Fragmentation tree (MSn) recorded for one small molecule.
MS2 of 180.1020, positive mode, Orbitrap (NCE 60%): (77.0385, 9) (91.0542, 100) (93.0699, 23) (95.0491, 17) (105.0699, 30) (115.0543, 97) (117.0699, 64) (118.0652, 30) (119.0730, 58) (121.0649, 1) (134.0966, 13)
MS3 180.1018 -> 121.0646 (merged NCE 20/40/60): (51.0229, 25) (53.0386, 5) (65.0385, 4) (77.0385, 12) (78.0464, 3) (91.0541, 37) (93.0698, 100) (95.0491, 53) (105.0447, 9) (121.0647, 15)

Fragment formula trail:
C10H14NO2+ -(C2H5NO)-> C8H9O+
Adduct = [M+H]+
Formula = C10H13NO2
Smiles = c1(C)ccccc1CC(N)C(=O)O
